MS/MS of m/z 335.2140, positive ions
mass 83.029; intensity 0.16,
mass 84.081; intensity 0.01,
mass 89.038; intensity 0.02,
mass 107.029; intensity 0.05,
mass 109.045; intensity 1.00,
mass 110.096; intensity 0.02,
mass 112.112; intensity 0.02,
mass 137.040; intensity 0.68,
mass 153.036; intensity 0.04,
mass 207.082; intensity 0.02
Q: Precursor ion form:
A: [M+H]+
Q: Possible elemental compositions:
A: C19H27FN2O2 (+3.2 ppm), C19H30N2OS (-3.5 ppm), C14H27F5N2O (+7.1 ppm), C14H25F3N6 (-7.6 ppm); 21 CHNOPSFCl formulas within 10 ppm
Q: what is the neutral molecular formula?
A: C19H27FN2O2
Q: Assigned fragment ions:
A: 153.036 C8H6FO2+; 137.040 C8H6FO+; 109.045 C7H6F+; 107.029 C7H4F+
Q: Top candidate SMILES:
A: C1C(CNC(=O)c2ccc(F)c(COCC3CC3)c2)CCCN1C
Q: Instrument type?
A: Bruker timsTOF Pro 2
Q: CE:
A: 60 eV
Q: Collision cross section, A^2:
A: 188.0
